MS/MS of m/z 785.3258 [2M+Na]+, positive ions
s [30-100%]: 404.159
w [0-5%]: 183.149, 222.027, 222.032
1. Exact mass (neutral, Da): 381.1689
2. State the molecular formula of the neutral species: C21H23N3O4
3. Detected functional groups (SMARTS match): amide; lactam; methoxy; benzene ring
4. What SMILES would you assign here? COc1cccc(C(=O)NCC(=O)NC2CC(C)N(c3ccccc3)C2=O)c1
5. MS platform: Bruker timsTOF Pro 2
6. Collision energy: 40 eV
7. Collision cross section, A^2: 268.0
